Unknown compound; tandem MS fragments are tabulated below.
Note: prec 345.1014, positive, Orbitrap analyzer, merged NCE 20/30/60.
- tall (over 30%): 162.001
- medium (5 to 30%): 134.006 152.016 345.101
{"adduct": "[M+H]+", "formula": "C16H16N4O3S", "smiles": "C1(=O)NC2(CCN(C(=O)c3ccc4ncsc4c3)CC2)C(=O)N1C"}
